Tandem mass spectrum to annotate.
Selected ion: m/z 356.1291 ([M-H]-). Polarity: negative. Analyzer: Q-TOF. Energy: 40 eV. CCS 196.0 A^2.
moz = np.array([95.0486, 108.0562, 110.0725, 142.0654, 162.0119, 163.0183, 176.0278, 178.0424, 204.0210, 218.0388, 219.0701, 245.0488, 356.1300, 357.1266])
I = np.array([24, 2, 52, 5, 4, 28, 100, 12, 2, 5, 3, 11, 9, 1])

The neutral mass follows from [M-H]- as 356.1291 + 1.0073 = 357.1364 Da.
Elemental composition C18H20ClN5O (+2.1 ppm, RDBE 11), picked from 71 formulas within 10 ppm.
The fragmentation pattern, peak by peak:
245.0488 C13H10ClN2O-, loss of C5H9N3
219.0701 C12H12ClN2-, loss of C6H7N3O
218.0388 C12H9ClNO-, loss of C6H10N4
176.0278 C10H7ClN-, loss of C8H12N4O
110.0725 C5H8N3-, loss of C13H11ClN2O
These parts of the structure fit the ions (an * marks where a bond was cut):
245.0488 *C(=O)Cc1c(C)nn(-c2ccc(Cl)cc2)c1C
219.0701 *Cc1c(C)nn(-c2ccc(Cl)cc2)c1C
110.0725 *Nc1cc(C)nn1C
Correct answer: Cc1cc(NC(=O)Cc2c(C)nn(-c3ccc(Cl)cc3)c2C)n(C)n1 with formula C18H20ClN5O
